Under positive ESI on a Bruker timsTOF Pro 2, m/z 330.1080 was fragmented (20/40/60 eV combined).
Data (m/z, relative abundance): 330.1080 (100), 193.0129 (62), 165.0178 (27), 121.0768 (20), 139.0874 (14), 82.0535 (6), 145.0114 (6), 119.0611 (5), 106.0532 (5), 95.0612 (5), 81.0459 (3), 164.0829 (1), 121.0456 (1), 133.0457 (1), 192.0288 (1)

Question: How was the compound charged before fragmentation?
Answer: [M+H]+
Question: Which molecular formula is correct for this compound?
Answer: C17H16FN3OS
Question: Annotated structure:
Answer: c1(C)c(C(=O)NC2CCc3nccn3C2)sc2cccc(F)c12
Question: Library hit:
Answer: 4-fluoro-N-{5H,6H,7H,8H-imidazo[1,2-a]pyridin-6-yl}-3-methyl-1-benzothiophene-2-carboxamide
